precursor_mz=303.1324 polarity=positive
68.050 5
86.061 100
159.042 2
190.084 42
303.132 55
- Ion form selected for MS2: [M+H]+
- Elemental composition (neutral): C14H17F3N2O2
- Elemental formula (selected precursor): C14H18F3N2O2+
- Elucidated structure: C1(O)CNC(C(=O)N(C)Cc2cccc(C(F)(F)F)c2)C1
- MS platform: Bruker timsTOF Pro 2
- Energy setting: 20 eV
- CCS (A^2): 168.1
